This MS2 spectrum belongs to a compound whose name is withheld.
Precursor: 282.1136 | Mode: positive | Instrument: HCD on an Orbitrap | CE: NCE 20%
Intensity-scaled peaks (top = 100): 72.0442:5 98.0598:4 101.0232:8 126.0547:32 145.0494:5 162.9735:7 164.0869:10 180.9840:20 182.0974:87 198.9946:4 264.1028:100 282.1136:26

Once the [M+H]+ adduct is accounted for, M = 282.1136 - 1.0073 = 281.1063 Da.
Mass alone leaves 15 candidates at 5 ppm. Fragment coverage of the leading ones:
C14H16FNO4 0.0 ppm, 89%
C11H21Cl2N3O +0.6 ppm, 39%
C12H18F3NOS +0.7 ppm, 74%
C10H21ClN3O2P +1.2 ppm, 50%
C8H17FN5O3P +3.6 ppm, 52%
Peak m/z 126.0547 is consistent with C6H8NO2+, a subformula of C14H16FNO4 but not of C12H18F3NOS.
The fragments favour C14H16FNO4 (0.0 ppm; RDBE 7).
Assign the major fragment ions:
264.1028 C14H15FNO3+, loss of water (H2O)
182.0974 C10H13FNO+, loss of C4H4O3
164.0869 C10H11FN+, loss of C4H6O4
145.0494 C6H9O4+, loss of C8H8FN
126.0547 C6H8NO2+, loss of C8H9FO2
101.0232 C4H5O3+, loss of C10H12FNO
98.0598 C5H8NO+, loss of C9H9FO3
72.0442 C3H6NO+, loss of C11H11FO3
Portions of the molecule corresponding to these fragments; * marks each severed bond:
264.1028 *C(=O)CCC(=O)N1CCOC(c2ccc(F)cc2)C1
182.0974 *N1CCOC(c2ccc(F)cc2)C1
126.0547 *CC(=O)N1CCOC(*)C1
101.0232 *C(=O)CCC(=O)O
Hence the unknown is O=C(O)CCC(=O)N1CCOC(c2ccc(F)cc2)C1, corresponding to C14H16FNO4.
